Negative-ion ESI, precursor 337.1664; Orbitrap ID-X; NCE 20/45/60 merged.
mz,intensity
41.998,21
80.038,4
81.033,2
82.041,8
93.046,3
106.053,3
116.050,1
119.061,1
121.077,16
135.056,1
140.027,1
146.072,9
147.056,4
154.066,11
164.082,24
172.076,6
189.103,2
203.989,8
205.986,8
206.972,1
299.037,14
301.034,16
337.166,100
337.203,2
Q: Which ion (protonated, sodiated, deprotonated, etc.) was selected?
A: [M-H]-
Q: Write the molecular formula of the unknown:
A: C19H22N4O2
Q: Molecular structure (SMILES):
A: O=C(NC(CO)Cc1c[nH]c2ccccc12)C1CCc2nccn2C1
